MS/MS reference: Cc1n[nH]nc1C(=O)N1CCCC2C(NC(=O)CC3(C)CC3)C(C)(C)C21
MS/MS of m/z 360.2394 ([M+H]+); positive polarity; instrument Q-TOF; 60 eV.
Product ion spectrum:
110.0352, 1.00 [C4H4N3O+]; 138.1281, 0.43 [C9H16N+]; 84.0444, 0.39 [C4H6NO+]; 93.0698, 0.27 [C7H9+]; 91.0542, 0.22 [C7H7+]; 122.0970, 0.22 [C8H12N+]; 108.0812, 0.19 [C7H10N+]; 82.0653, 0.19 [C5H8N+]; 94.0650, 0.18 [C6H8N+]; 77.0384, 0.16 [C6H5+]; 136.1126, 0.15 [C9H14N+]; 123.1042, 0.14 [C8H13N+]; 79.0539, 0.14 [C6H7+]; 137.1193, 0.14 [C9H15N+]; 80.0495, 0.13 [C5H6N+]; 134.0973, 0.12 [C9H12N+]
